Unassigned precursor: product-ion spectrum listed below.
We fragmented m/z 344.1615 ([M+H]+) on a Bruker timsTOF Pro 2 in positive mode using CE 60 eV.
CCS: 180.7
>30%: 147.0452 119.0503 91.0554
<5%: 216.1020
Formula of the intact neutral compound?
C18H21N3O4
Structural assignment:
CCn1cc(OC2COCC2NC(=O)c2ccc3c(c2)CCO3)cn1
